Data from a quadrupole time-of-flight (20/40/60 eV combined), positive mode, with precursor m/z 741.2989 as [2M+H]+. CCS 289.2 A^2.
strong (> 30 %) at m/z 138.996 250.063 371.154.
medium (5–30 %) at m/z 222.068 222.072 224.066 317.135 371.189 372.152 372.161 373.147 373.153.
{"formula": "C21H23ClN2O2", "fragments": "250.063 C13H13ClNO2+, 222.068 C12H13ClNO+, 138.996 C7H4ClO+", "smiles": "CCc1ccc(NC(=O)C2CCN(C(=O)c3ccc(Cl)cc3)CC2)cc1"}
